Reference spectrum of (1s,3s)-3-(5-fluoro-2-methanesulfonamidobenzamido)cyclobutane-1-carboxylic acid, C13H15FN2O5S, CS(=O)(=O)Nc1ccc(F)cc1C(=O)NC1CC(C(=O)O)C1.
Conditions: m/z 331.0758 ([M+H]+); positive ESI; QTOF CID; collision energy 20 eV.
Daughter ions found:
{(98.061;9) / (99.045;5) / (116.071;5) / (165.047;12) / (180.070;5) / (216.014;53) / (234.080;5) / (252.091;10) / (313.066;100)}
